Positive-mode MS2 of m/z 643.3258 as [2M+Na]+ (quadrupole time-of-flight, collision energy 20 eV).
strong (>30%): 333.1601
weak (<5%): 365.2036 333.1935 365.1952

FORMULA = C19H22N2O2
